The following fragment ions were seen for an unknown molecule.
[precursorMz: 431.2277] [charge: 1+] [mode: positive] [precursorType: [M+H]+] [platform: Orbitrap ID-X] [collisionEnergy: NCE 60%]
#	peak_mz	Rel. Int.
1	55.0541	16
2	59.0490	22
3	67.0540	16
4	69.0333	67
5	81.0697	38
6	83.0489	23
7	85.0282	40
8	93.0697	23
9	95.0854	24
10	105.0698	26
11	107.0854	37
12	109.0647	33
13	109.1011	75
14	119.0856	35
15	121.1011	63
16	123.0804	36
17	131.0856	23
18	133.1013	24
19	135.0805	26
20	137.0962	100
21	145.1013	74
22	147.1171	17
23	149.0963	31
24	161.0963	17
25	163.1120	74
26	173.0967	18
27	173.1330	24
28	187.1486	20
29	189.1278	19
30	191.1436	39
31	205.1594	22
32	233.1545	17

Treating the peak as [M+H]+ leaves a neutral of 431.2277 - 1.0073 = 430.2204 Da.
58 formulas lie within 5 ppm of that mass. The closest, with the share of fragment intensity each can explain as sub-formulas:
C21H34O9 +0.3 ppm, 98%
C16H31N8O4P -0.4 ppm, 100%
C22H30N4O5 -2.8 ppm, 100%
C18H26N10O3 +3.5 ppm, 100%
Coverage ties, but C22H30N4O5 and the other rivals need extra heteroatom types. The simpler C21H34O9 is right (+0.3 ppm; RDBE 5).
Can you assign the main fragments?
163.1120 C11H15O+, loss of C10H20O8
145.1013 C11H13+, loss of C10H22O9
137.0962 C9H13O+, loss of C12H22O8
121.1011 C9H13+, loss of C12H22O9
109.1011 C8H13+, loss of C13H22O9
85.0282 C4H5O2+, loss of C17H30O7
69.0333 C4H5O+, loss of C17H30O8
Which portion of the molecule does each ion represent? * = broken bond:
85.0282 *C(*)(O)C(C)(C)O
These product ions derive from C12=C(C)C(=O)CC1C(C)CC(OC1OC(CO)C(O)C(O)C1O)C(O)(C(C)(C)O)C2, molecular formula C21H34O9.
Stereochemistry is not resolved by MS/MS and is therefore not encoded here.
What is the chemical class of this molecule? Lipids and lipid-like molecules > Prenol lipids > Terpene glycosides
